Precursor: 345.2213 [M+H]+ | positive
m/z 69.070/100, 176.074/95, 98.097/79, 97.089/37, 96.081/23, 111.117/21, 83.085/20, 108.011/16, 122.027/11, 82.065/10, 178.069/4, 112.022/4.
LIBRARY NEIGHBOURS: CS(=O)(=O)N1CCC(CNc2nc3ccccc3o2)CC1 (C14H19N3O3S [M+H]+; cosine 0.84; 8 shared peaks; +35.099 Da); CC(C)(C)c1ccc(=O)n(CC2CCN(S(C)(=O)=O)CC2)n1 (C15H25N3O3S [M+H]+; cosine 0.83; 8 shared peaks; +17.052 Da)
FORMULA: C17H32N2O3S
FRAGMENTS: 176.074 C7H14NO2S+; 111.117 C8H15+; 108.011 C2H6NO2S+; 98.097 C6H12N+; 97.089 C6H11N+; 96.081 C6H10N+; 83.085 C6H11+; 69.070 C5H9+
SMILES: CC1(C)CCCCC1CC(=O)NCC1CCN(S(C)(=O)=O)CC1
INSTRUMENT: Bruker timsTOF Pro 2
COLLISION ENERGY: 60 eV
CCS: 183.5
